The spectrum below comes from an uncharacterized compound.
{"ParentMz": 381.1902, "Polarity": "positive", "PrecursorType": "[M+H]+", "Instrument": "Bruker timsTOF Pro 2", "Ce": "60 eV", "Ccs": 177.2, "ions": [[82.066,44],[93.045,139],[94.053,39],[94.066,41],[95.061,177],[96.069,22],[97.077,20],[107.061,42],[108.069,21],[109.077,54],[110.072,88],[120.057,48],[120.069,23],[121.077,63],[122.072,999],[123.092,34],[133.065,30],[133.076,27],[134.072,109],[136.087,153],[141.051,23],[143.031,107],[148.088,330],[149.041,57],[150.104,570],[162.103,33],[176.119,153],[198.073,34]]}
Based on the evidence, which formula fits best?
C19H23F3N4O
Which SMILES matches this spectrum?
Cc1ccc(N2CCCN(CCOc3ccccc3C(F)(F)F)CC2)nn1
Q: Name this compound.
1-(6-methylpyridazin-3-yl)-4-{2-[2-(trifluoromethyl)phenoxy]ethyl}-1,4-diazepane
